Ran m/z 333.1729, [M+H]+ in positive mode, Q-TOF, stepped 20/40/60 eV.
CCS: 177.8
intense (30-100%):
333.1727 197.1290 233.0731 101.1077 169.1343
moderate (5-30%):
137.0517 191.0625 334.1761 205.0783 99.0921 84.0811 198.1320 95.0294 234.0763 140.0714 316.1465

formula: C17H21FN4O2
smiles: CC1CN(C(=O)CCCc2nc(-c3ccc(F)cc3)no2)CCN1
